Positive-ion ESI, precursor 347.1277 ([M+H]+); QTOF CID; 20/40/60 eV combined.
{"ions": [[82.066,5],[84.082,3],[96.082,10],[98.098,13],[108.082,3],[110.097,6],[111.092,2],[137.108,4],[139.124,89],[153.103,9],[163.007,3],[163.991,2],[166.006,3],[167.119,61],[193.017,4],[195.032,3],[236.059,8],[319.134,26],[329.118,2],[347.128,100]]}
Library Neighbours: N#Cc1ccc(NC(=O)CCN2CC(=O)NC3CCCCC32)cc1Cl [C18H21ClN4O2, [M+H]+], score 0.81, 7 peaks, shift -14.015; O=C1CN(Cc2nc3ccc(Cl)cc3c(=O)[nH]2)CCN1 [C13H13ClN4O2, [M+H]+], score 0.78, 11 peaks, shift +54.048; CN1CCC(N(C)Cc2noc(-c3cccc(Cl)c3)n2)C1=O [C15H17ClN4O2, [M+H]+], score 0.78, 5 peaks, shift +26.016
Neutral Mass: 346.1197
Candidate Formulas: C13H20FN4O4P (-0.6 ppm), C17H19ClN4O2 (+2.2 ppm), C10H16ClFN10O (+6.7 ppm), C15H18ClF3N4 (+9.3 ppm); 87 CHNOPSFCl formulas within 10 ppm
Formula: C17H19ClN4O2
Fragments: 319.134 C16H20ClN4O+; 167.119 C9H15N2O+; 139.124 C8H15N2+
Smiles: O=C1CN(Cc2nc3ccc(Cl)cc3c(=O)[nH]2)CC2CCCCN12
Name: 6-chloro-2-({4-oxo-octahydro-1H-pyrido[1,2-a]pyrazin-2-yl}methyl)-3,4-dihydroquinazolin-4-one
